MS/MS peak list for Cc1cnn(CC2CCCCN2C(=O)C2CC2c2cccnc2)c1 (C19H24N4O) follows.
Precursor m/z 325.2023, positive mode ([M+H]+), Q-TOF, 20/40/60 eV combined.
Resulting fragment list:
243.1499 100
118.0653 18
98.0967 17
146.0606 14
91.0543 9
117.0576 9
150.0919 5
325.2034 4
